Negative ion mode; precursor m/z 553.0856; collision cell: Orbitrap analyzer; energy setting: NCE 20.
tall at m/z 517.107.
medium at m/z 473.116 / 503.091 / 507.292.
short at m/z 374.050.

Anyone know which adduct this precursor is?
[M+Cl]-
Neutral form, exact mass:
518.1157
What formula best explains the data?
C27H20ClFN4O4
Which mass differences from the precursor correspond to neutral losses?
ClH (hydrogen chloride) to 517.107
Based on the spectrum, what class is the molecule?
Organoheterocyclic compounds / Benzazepines
Predicted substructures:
carboxylic acid; methoxy; aniline nitrogen; benzene ring; pyrimidine; aryl fluoride; aryl chloride
Tentative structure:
COc1cc(Nc2ncc3c(n2)-c2ccc(Cl)cc2C(c2c(F)cccc2OC)=NC3)ccc1C(=O)O
Known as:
Alisertib
